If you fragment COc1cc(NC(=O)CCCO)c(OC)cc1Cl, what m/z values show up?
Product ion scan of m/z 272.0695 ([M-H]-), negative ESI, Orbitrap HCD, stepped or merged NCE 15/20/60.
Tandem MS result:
64.0187, 45 C4H2N-
85.0289, 39 C4H5O2-
120.0085, 21
155.9851, 478
171.0086, 739
182.9722, 71
186.0320, 999 C8H9ClNO2-
272.0693, 194 C12H15ClNO4-
